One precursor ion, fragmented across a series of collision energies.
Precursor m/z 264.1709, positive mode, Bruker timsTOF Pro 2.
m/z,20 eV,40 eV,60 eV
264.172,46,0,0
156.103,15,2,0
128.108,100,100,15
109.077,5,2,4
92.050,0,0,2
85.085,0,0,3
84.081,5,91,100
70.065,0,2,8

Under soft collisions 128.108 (C7H14NO+) leads; under hard collisions 84.081 (C5H10N+) leads.
1. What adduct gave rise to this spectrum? [M+H]+
2. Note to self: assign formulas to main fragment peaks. 156.103 C8H14NO2+, 128.108 C7H14NO+, 84.081 C5H10N+
3. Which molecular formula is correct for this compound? C14H21N3O2
4. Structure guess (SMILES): C(CO)CN1CCCC1C(=O)Nc1cccc(C)n1
